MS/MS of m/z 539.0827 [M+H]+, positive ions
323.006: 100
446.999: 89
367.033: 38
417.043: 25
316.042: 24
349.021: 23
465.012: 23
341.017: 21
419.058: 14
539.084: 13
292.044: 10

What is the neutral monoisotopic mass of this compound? 538.0746
Which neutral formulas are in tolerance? C19H19Cl2F3N6O5 (+1.5 ppm), C21H23N4O7PS2 (+1.6 ppm), C20H19F4N2O9P (-1.9 ppm); 379 CHNOPSFCl formulas within 5 ppm
Formula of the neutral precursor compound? C21H23N4O7PS2
Neutral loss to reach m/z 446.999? C4H12O2
State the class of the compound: Diazanaphthalenes / Benzodiazines
Groups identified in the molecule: sulfone; aniline nitrogen; phosphate; benzene ring; thiazole; pyrimidine
Suggested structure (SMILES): CC(C)(C)S(=O)(=O)c1cc2c(Nc3ccc4scnc4c3)ncnc2cc1OCCOP(=O)(O)O
Instrument: Orbitrap ID-X
Which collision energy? NCE 30
